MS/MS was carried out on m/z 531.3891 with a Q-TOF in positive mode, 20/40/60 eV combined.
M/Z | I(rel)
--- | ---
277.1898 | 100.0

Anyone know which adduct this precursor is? [2M+Na]+
What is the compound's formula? C14H26N2O2
Which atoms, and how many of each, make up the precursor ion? C28H52N4NaO4+
